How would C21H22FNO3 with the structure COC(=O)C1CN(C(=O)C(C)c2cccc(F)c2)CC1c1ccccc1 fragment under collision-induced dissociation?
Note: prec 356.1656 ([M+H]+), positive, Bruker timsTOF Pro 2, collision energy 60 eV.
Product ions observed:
Faint (≤ 5 %): 115.0547. Moderate (5–30 %): 77.0395, 117.0706, 127.0549, 129.0706, 145.0655. Intense (> 30 %): 103.0550, 123.0611.
